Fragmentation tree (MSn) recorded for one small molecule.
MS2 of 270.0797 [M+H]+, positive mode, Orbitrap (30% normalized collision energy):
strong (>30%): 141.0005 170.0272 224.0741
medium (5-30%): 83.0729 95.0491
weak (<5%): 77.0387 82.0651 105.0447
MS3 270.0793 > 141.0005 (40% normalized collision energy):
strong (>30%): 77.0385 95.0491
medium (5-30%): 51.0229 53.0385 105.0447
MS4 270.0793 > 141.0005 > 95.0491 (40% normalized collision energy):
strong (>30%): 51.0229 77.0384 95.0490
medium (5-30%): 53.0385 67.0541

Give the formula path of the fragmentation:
C12H16NO4S+ -(C6H11NO2)-> C6H5O2S+
Question: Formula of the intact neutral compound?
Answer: C12H15NO4S
Question: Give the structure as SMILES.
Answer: O=C(O)C1CCCN(S(=O)(=O)c2ccccc2)C1
Question: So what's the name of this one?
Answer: 1-(phenylsulfonyl)piperidine-3-carboxylic acid
